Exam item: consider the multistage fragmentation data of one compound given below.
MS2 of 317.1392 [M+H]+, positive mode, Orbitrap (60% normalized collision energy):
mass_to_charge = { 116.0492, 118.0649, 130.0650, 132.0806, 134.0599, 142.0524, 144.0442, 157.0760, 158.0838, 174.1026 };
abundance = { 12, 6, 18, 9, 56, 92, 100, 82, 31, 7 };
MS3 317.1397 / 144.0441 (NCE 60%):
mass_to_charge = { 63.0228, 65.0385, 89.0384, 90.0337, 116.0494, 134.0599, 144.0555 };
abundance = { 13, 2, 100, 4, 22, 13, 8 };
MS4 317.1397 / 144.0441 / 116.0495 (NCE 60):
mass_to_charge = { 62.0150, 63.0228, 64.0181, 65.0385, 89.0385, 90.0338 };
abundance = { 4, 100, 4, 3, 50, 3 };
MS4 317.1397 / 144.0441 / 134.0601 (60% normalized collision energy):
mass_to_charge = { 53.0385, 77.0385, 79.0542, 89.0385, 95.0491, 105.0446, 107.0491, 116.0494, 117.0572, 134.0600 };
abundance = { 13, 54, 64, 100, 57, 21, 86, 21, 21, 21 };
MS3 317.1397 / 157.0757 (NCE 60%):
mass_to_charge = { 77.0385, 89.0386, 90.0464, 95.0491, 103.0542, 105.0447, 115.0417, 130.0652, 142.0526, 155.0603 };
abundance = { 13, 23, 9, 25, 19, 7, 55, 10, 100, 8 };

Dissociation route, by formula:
C19H17N4O+, minus C10H11N3 gives C9H6NO+, minus CO gives C8H6N+
C19H17N4O+, minus C9H8N2O gives C10H9N2+
1. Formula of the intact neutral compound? C19H16N4O
2. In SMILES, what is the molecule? Cn1cc(C=NNC(=O)c2cccc3cc[nH]c23)c2ccccc21
